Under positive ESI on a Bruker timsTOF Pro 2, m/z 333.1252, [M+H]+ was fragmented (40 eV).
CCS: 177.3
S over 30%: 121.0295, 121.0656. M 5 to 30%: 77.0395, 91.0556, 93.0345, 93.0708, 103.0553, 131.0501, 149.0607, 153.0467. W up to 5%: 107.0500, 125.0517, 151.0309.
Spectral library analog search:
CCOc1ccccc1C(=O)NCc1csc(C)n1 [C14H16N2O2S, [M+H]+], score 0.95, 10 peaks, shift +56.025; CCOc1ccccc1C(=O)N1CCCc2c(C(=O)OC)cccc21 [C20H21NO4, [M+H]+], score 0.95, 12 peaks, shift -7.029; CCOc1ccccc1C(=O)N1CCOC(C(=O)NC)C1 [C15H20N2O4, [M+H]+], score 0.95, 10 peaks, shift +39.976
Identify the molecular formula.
C17H17FN2O4
Identify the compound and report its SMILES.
c1cc(NC(=O)c2ccccc2OCC)cc(NC(=O)OC)c1F
